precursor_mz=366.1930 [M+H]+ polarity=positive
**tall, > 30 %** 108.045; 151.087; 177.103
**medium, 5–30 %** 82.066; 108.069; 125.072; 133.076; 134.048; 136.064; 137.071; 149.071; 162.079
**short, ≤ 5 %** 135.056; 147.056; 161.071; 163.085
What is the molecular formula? C20H23N5O2. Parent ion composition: C20H24N5O2+. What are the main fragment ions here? 177.103 C10H13N2O+, 151.087 C8H11N2O+, 149.071 C8H9N2O+, 125.072 C6H9N2O+, 108.045 C6H6NO+. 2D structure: n1c(CN2CCN(c3cc(OC)ccn3)CC2)n(C)c(=O)c2ccccc12. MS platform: Bruker timsTOF Pro 2. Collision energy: 60 eV. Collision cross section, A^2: 188.8.
